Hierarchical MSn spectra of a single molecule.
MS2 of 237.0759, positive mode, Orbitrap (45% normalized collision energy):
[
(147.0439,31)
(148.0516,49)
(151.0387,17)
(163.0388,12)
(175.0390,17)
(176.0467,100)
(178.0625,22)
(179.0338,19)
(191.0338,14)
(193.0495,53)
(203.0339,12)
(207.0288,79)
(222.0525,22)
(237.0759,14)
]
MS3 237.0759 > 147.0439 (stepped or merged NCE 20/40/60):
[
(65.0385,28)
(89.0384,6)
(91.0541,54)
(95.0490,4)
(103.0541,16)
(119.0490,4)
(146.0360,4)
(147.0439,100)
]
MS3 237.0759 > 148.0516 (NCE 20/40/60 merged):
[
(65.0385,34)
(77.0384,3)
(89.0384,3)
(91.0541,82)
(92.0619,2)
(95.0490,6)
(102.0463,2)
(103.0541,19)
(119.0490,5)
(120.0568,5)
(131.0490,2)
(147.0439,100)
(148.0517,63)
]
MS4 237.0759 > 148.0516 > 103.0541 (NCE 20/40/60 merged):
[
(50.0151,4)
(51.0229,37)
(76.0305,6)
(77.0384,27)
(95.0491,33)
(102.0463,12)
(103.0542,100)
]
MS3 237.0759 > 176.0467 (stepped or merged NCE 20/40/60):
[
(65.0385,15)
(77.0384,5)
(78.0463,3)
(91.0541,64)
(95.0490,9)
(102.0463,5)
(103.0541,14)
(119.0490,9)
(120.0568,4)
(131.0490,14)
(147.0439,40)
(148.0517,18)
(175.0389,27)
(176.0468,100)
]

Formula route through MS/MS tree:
C12H13O5+ -(C3H6O3)-> C9H7O2+
C12H13O5+ -(C3H5O3)-> C9H8O2+ -(CHO2)-> C8H7+
C12H13O5+ -(C2H5O2)-> C10H8O3+
- Fragmented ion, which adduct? [M+H]+
- Empirical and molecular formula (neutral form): C12H12O5
- Ontology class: Phenylpropanoids and polyketides > Coumarins and derivatives
- Which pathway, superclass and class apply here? Shikimates and Phenylpropanoids; Coumarins
- Name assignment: Dimethylfraxetin
- Any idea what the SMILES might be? COc1cc2ccc(=O)oc2c(OC)c1OC
- Source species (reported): Zanthoxylum ailanthoides, Zanthoxylum nitidum and others
